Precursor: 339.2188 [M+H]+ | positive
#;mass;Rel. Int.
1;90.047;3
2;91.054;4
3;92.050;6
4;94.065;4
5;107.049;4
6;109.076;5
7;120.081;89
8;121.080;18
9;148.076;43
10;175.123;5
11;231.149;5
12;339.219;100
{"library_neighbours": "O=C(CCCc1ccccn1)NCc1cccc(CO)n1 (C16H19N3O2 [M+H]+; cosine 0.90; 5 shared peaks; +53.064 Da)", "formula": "C20H26N4O", "precursor_ion": "C20H27N4O+", "fragments": "175.123 C11H15N2+, 148.076 C9H10NO+, 120.081 C8H10N+, 109.076 C6H9N2+, 92.050 C6H6N+", "diagnostic_ions": "91.054 = benzyl/tropylium", "groups": "amide; tertiary amine; benzene ring; pyridine; pyrrolidine", "smiles": "CNC(=O)c1ccc(CN2CCC(CNc3cccc(C)n3)C2)cc1", "instrument": "Bruker timsTOF Pro 2", "collision_energy": "stepped 20/40/60 eV", "ccs": "179.8"}
